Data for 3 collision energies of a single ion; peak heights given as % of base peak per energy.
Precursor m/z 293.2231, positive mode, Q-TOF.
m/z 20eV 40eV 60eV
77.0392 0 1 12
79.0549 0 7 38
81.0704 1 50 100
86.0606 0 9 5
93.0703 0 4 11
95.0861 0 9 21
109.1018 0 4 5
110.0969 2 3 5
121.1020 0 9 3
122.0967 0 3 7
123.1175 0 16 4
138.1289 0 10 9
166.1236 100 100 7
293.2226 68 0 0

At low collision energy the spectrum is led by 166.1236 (C10H16NO+); at high energy, 81.0704 (C6H9+) takes over.
ADDUCT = [M+H]+
FORMULA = C17H28N2O2
SMILES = O=C(NC1CC12CCOCC2)N1CCC2(CCCCC2)C1
NAME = N-{6-oxaspiro[2.5]octan-1-yl}-2-azaspiro[4.5]decane-2-carboxamide
